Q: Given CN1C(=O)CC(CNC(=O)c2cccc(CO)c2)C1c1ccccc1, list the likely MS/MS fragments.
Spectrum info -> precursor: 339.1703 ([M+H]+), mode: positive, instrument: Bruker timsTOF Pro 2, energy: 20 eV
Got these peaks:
strong (>30%): 119.0500 135.0450 176.1078
medium (5-30%): 321.1603 339.1710 186.0922 123.0924 172.0768 188.1077
weak (<5%): 91.0548 110.0610 174.0916
